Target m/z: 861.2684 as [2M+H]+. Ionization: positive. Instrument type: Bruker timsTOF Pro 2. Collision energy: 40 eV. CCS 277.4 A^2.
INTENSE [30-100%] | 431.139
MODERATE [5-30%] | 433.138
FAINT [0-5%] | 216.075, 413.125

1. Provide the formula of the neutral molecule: C20H22N4O5S
2. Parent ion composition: C40H45N8O10S2+
